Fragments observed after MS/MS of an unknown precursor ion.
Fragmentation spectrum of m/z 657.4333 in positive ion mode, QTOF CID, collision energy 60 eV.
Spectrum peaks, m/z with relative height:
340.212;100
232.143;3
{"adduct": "[2M+Na]+", "neutral_mass": "317.2216", "precursor_ion": "C34H54N10NaO2+", "fragments": "340.212 C17H27N5NaO+", "formula": "C17H27N5O", "rdbe": "7", "groups": "amide, pyrazole", "smiles": "CCC(CC)n1nc(C(=O)N(C)Cc2cnn(CC)c2)cc1C", "name": "N-[(1-ethyl-1H-pyrazol-4-yl)methyl]-N,5-dimethyl-1-(pentan-3-yl)-1H-pyrazole-3-carboxamide"}
